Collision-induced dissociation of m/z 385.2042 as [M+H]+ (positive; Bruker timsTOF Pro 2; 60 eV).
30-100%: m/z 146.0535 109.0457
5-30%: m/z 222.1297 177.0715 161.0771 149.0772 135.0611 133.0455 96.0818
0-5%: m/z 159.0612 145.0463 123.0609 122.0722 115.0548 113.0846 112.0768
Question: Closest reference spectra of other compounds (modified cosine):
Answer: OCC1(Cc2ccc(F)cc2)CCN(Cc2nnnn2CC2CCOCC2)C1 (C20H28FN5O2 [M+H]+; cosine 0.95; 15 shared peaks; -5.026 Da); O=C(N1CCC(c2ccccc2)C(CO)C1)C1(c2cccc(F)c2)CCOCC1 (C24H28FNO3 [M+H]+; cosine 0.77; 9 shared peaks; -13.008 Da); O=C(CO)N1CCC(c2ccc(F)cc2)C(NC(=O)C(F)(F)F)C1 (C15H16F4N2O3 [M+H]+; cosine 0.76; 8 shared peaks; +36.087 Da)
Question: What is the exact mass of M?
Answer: 384.1962
Question: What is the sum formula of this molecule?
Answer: C21H25FN4O2
Question: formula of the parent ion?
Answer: C21H26FN4O2+
Question: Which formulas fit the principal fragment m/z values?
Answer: 222.1297 C13H17FNO+, 161.0771 C11H10F+, 149.0772 C10H10F+, 146.0535 C10H7F+, 135.0611 C9H8F+, 133.0455 C9H6F+, 109.0457 C7H6F+, 96.0818 C6H10N+
Question: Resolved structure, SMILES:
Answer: C(c1ccc(F)cc1)C1(CO)CCN(Cc2cc(-c3cnn(C)c3C)no2)C1
